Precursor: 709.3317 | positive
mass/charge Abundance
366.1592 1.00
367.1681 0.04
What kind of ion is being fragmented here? [2M+Na]+. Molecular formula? C16H23F2N3O3. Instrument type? Bruker timsTOF Pro 2. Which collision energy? 20 eV. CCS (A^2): 245.1.
